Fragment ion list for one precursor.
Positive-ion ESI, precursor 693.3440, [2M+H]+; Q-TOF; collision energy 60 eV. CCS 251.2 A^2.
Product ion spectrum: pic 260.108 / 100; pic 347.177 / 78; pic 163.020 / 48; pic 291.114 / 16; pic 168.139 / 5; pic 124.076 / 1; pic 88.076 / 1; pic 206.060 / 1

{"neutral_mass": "346.1693", "precursor_ion": "C38H47F2N4O6+", "formula": "C19H23FN2O3", "rdbe": "9", "groups": "amide, tertiary amine, benzene ring, morpholine, pyrrolidine, furan, aryl fluoride", "smiles": "CCC1CN(C(=O)c2cc3cc(F)ccc3o2)CC1N1CCOCC1"}
